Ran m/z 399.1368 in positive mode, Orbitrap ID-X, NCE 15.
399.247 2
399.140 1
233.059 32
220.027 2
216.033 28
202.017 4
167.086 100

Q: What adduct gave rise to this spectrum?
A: [M+H]+
Q: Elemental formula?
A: C21H22N2O4S
Q: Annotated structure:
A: c1ccc(-c2ccccc2CN(C)C(=O)c2c(C)oc(C)c2S(N)(=O)=O)cc1
